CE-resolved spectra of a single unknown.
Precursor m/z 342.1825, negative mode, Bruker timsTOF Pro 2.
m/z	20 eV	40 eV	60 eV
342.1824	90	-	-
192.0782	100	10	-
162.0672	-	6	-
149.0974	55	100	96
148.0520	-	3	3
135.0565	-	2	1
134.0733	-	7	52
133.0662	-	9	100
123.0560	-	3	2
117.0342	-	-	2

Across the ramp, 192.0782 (C9H10N3O2-) is the base peak at the low end and 133.0662 (C9H9O-) at the high end.
1. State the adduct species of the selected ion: [M-H]-
2. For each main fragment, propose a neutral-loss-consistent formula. 192.0782 C9H10N3O2-, 149.0974 C10H13O-, 134.0733 C7H8N3-, 133.0662 C9H9O-
3. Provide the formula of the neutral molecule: C19H25N3O3
4. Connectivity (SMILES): c1ccc(OCCNC(=O)c2c(C)c(C)n[nH]c2=O)cc1C(C)(C)C
